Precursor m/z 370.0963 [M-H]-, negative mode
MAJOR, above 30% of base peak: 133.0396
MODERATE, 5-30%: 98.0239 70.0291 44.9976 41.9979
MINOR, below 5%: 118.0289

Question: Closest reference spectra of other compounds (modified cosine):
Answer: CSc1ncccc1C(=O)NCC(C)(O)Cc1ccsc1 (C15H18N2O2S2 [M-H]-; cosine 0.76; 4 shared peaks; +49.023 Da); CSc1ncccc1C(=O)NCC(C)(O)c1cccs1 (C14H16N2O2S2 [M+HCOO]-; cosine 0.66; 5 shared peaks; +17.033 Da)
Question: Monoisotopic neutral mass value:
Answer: 371.1037
Question: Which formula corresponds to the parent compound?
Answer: C19H18ClN3O3
Question: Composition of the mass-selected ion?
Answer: C19H17ClN3O3-
Question: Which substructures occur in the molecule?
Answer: amide; benzene ring; aryl chloride
Question: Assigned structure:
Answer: O=C(CCC(=O)Nc1noc2ccccc12)NCCc1ccc(Cl)cc1
Question: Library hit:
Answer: N-(1,2-BENZOXAZOL-3-YL)-N'-[2-(4-CHLOROPHENYL)ETHYL]BUTANEDIAMIDE
Question: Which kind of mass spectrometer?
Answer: Orbitrap ID-X
Question: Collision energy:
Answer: NCE 60
